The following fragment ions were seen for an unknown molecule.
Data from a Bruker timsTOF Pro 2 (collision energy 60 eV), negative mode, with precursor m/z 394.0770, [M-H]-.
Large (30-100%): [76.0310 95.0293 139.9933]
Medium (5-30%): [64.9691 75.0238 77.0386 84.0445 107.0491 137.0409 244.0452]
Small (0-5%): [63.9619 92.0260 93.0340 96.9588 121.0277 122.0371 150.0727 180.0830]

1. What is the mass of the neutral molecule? 395.0839
2. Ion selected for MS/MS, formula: C18H17FNO6S-
3. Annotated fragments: 139.9933 C6H4O2S-; 95.0293 C6H4F-; 76.0310 C6H4-
4. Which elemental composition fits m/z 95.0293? C6H4F-
5. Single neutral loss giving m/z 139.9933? C12H13FNO4
6. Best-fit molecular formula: C18H18FNO6S
7. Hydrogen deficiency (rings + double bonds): 10
8. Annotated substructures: carboxylic acid, methoxy, sulfonamide, benzene ring, morpholine, aryl fluoride
9. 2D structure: COc1ccc(S(=O)(=O)N2CCOCC2c2cccc(F)c2)cc1C(=O)O
10. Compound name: 5-{[3-(3-fluorophenyl)morpholin-4-yl]sulfonyl}-2-methoxybenzoic acid
